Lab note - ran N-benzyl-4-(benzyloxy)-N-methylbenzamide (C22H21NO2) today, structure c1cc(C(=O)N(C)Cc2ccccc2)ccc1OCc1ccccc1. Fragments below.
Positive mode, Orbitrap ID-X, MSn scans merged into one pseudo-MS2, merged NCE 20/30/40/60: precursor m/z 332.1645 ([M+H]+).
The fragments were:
BIG PEAKS (>30%): [65.0384 [C5H5+] 91.0540 [C7H7+] 332.1640 [C22H22NO2+]]
MID-SIZE PEAKS (5-30%): [211.0753 [C14H11O2+] 224.1071 [C15H14NO+]]
SMALL PEAKS (<5%): [41.0386 51.0229 63.0228 [C5H3+]]
